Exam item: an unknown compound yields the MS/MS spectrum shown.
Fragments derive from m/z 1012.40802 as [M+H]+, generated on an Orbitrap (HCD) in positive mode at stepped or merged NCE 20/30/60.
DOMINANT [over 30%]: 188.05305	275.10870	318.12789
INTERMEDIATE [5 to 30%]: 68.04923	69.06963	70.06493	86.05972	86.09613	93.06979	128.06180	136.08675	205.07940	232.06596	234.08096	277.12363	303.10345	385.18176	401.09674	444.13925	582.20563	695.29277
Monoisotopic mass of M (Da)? 1011.4014. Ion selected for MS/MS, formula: C50H63ClN11O6S2+. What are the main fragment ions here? 205.07940 C11H13N2S+; 188.05305 C11H10NS+; 70.06493 C4H8N+. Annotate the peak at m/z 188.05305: C11H10NS+. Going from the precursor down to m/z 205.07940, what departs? C39H50ClN9O6S. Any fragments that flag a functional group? 70.06493 = pyrrolinium (proline/pyrrolidine immonium). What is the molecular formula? C50H62ClN11O6S2. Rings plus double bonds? 25. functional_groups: amide; alcohol; aniline nitrogen; benzene ring; piperazine; pyrrolidine; thiazole. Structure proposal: Clc1cccc(C)c1NC(=O)c1cnc(Nc2cc(N3CCN(C(=O)CCCCCCC(=O)NC(C(=O)N4CC(O)CC4C(=O)NCc4ccc(-c5scnc5C)cc4)C(C)(C)C)CC3)nc(C)n2)s1.
